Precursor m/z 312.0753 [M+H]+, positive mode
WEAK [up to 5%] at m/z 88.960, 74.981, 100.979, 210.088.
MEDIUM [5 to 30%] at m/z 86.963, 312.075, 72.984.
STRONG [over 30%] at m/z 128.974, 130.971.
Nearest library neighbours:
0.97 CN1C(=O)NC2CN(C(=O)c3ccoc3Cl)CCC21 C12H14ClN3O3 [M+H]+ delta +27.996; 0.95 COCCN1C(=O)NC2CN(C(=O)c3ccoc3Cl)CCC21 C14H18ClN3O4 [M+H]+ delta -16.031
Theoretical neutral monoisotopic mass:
311.0673
Possible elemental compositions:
C13H14ClN3O4 (+2.4 ppm), C11H16ClF2N3OS (+3.1 ppm), C9H7F2N9O2 (-3.4 ppm), C8H14FN5O5S (-6.3 ppm), C8H16F3NO6S (+9.6 ppm); 60 CHNOPSFCl formulas within 10 ppm
What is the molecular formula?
C13H14ClN3O4
Product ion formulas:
128.974 C5H2ClO2+; 72.984 C3H2Cl+
Which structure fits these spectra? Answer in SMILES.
CCN1C(=O)C2CN(C(=O)c3ccoc3Cl)CCN2C1=O
Instrument:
Bruker timsTOF Pro 2
Energy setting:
20/40/60 eV combined
Collision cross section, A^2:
166.0
